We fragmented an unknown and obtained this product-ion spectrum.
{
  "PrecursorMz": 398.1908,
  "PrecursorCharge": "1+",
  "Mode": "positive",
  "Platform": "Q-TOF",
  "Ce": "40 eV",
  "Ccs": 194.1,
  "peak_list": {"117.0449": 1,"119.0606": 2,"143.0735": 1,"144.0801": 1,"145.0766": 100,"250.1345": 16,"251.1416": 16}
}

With [M+H]+ as the ion type, we get M = 398.1908 - 1.0073 = 397.1835.
Formula: C22H27N3O2S, +2.8 ppm, RDBE 11 (one of 86 candidates at 10 ppm).
Working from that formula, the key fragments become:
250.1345 C16H16N3+, loss of C6H12O2S
145.0766 C9H9N2+, loss of C13H19NO2S
Best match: Cc1cccc2nc(CNc3cccc(CS(=O)(=O)C4CCCCC4)c3)cn12 [C22H27N3O2S]
